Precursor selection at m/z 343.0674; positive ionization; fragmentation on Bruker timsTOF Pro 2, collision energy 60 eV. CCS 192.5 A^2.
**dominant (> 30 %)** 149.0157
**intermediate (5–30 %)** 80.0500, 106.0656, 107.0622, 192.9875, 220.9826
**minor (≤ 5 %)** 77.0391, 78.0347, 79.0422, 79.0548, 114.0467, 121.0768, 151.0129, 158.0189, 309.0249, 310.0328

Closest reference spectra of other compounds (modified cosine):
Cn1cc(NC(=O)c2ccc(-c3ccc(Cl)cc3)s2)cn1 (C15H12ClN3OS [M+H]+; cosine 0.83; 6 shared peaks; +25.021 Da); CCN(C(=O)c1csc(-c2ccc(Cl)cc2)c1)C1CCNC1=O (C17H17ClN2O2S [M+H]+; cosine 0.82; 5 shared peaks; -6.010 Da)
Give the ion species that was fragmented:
[M+H]+
Neutral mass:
342.0594
Formula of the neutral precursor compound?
C18H15ClN2OS
MS2 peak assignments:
220.9826 C11H6ClOS+; 192.9875 C10H6ClS+; 106.0656 C7H8N+; 80.0500 C5H6N+; 78.0347 C5H4N+
Which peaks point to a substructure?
77.0391 = phenyl
Putative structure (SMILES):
CC(NC(=O)c1ccc(-c2ccc(Cl)cc2)s1)c1cccnc1
